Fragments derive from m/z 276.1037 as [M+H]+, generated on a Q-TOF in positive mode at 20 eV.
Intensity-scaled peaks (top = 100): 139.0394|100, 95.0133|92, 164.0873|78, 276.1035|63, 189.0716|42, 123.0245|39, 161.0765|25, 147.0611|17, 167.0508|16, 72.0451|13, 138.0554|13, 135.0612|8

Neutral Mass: 275.0958
Candidate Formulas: C15H14FNO3 (+2.4 ppm), C8H11F2N7O2 (+8.0 ppm), C8H17N7S2 (-8.2 ppm); 29 CHNOPSFCl formulas within 10 ppm
Formula: C15H14FNO3
Precursor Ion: C15H15FNO3+
Fragments: 164.0873 C10H11FN+; 147.0611 C10H8F+; 139.0394 C7H7O3+; 138.0554 C7H8NO2+; 135.0612 C9H8F+; 123.0245 C7H4FO+; 95.0133 C5H3O2+; 72.0451 C3H6NO+
Smiles: c1(C(=O)N2CCOC(c3ccc(F)cc3)C2)ccco1
